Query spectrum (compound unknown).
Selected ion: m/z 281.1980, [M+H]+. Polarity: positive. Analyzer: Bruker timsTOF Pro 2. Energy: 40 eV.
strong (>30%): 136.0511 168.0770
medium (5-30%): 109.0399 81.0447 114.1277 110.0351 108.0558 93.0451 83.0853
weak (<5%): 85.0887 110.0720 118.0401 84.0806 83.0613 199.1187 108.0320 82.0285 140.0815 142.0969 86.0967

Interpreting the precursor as [M+H]+ gives M = 281.1980 - 1.0073, i.e. 280.1907 Da.
At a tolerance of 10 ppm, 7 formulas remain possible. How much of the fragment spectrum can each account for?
C11H25FN4O3 -1.2 ppm, 10%
C14H24N4O2 +2.8 ppm, 98%
C12H29N2O3P -3.1 ppm, 10%
C9H25ClN8 +5.9 ppm, 85%
Taking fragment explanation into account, C14H24N4O2 ranks highest (+2.8 ppm; RDBE 5).
Main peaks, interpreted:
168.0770 C7H10N3O2+, loss of C7H15N
136.0511 C6H6N3O+, loss of C8H19NO
114.1277 C7H16N+, loss of C7H9N3O2
109.0399 C5H5N2O+, loss of C9H20N2O
81.0447 C4H5N2+, loss of C10H20N2O2
Candidate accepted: COCCn1cc(NC(=O)N(C)C(C)C2(C)CC2)cn1, C14H24N4O2.
